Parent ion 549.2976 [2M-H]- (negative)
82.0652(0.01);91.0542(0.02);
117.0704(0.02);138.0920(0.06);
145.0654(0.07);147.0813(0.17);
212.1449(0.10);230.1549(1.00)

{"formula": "C16H21NO3", "groups": "carboxylic acid; amide; benzene ring", "smiles": "CC(C)CC1(NC(=O)c2cccc(CC(=O)O)c2)CC1", "name": "2-(3-{[1-(2-methylpropyl)cyclopropyl]carbamoyl}phenyl)acetic acid", "instrument": "Bruker timsTOF Pro 2", "collision_energy": "60 eV", "ccs": "241.7"}
